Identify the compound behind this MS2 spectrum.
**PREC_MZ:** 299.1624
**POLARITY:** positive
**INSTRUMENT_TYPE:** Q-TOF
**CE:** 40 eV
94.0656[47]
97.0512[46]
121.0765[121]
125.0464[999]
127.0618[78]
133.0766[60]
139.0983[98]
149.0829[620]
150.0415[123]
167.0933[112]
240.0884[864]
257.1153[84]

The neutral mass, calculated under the [M+H]+ assumption, is 299.1624 - 1.0073 = 298.1551 Da.
With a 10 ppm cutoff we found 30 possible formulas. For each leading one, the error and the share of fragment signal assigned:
C12H19FN6O2 -0.8 ppm, 71%
C7H20ClFN10 +2.1 ppm, 69%
C15H18N6O +3.1 ppm, 100%
C12H22N6OS -8.2 ppm, 71%
Fragment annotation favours C15H18N6O, with a +3.1 ppm error and RDBE of 10.
MS2 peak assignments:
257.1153 C12H13N6O+, loss of propene (C3H6)
240.0884 C12H10N5O+, loss of C3H9N
150.0415 C5H4N5O+, loss of C10H15N
139.0983 C6H11N4+, loss of C9H8N2O
133.0766 C8H9N2+, loss of C7H10N4O
Each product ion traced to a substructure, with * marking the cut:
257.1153 *Nc1n[nH]c(N)c1-c1nc(-c2ccc(C)cc2)no1
240.0884 *c1n[nH]c(N)c1-c1nc(-c2ccc(C)cc2)no1
150.0415 *c1noc(-c2c(*)n[nH]c2N)n1
139.0983 *c1c(NC(C)C)n[nH]c1N
Identified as N(c1n[nH]c(N)c1-c1nc(-c2ccc(C)cc2)no1)C(C)C (molecular formula C15H18N6O).
